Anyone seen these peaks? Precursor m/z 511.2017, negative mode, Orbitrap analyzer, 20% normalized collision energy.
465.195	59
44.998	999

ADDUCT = [M+HCOO]-
NEUTRAL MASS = 466.2039
CANDIDATE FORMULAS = C17H34N6O5S2 (+0.6 ppm), C25H30N4O3S (-0.8 ppm), C20H30F4N4O2S (+2.0 ppm), C20H25F3N8O2 (-3.8 ppm); 114 CHNOPSFCl formulas within 5 ppm
FORMULA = C25H30N4O3S
NEUTRAL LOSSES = CH2O2 (formic acid from the adduct) to 465.195
SMILES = Cc1nn(-c2ccccc2)c(C)c1S(=O)(=O)N1CCC(C(=O)NCCc2ccccc2)CC1
